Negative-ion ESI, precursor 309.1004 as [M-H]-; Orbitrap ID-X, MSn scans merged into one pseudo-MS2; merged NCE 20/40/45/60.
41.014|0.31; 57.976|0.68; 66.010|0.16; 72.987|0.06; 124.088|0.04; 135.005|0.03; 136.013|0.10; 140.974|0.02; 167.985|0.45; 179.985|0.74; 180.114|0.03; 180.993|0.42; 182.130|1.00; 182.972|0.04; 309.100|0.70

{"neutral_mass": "310.1075", "formula": "C11H17F3N4OS", "smiles": "CC1(C)CN(CCNc2nc(C(F)(F)F)ns2)CCO1"}
